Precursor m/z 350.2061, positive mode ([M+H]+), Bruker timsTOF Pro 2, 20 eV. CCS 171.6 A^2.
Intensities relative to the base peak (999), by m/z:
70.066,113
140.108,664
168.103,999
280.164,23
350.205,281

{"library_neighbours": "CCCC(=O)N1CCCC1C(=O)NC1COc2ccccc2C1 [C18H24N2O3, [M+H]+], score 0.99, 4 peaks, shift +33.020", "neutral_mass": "349.1977", "formula": "C16H26F3N3O2", "precursor_ion": "C16H27F3N3O2+", "fragments": "168.103 C9H14NO2+, 140.108 C8H14NO+, 70.066 C4H8N+", "name": "1-{2-[4-(2,2,2-trifluoroethyl)-1,4-diazepane-1-carbonyl]pyrrolidin-1-yl}butan-1-one", "smiles": "CCCC(=O)N1CCCC1C(=O)N1CCCN(CC(F)(F)F)CC1"}
